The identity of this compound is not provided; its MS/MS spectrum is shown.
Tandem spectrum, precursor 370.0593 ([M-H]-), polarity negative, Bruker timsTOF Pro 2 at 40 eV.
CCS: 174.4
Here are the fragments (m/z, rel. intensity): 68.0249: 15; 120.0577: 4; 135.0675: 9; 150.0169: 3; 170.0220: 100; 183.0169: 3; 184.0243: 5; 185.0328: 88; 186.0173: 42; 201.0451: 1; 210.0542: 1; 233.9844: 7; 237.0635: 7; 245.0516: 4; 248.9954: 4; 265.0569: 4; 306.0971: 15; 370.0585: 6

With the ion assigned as [M-H]-, the free molecule has mass 370.0593 + 1.0073 = 371.0666.
Taking C14H12F3N5O2S from the 143 candidates at 10 ppm (+0.5 ppm error, RDBE 10).
What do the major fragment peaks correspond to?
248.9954 C8H4F3N2O2S-, loss of C6H7N3
233.9844 C8H3F3NO2S-, loss of C6H8N4
170.0220 C8H3F3N-, loss of C6H8N4O2S
135.0675 C6H7N4-, loss of C8H4F3NO2S
68.0249 C2H2N3-, loss of C12H9F3N2O2S
Result: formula C14H12F3N5O2S, SMILES C1CCC(NS(=O)(=O)c2ccc(C#N)c(C(F)(F)F)c2)c2ncnn21
